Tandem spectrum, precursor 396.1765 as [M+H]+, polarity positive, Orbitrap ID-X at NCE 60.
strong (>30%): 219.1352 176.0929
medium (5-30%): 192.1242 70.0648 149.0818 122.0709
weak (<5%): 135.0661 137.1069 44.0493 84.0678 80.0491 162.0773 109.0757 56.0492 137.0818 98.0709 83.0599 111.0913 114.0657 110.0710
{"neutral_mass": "395.1706", "precursor_ion": "C19H22N7O3+", "fragments": "219.1352 C10H15N6+, 192.1242 C9H14N5+, 176.0929 C8H10N5+, 135.0661 C6H7N4+, 84.0678 C4H8N2+, 80.0491 C5H6N+, 70.0648 C4H8N+, 44.0493 C2H6N+", "formula": "C19H21N7O3", "groups": "aniline nitrogen; urea; benzene ring; piperazine", "smiles": "N1(C(=O)Nc2ccc3c(c2)OCCO3)CCN(c2cnn3c(C)nnc3c2)CC1", "name": "N-(2,3-DIHYDRO-1,4-BENZODIOXIN-6-YL)-4-{3-METHYL-[1,2,4]TRIAZOLO[4,3-B]PYRIDAZIN-7-YL}PIPERAZINE-1-CARBOXAMIDE"}
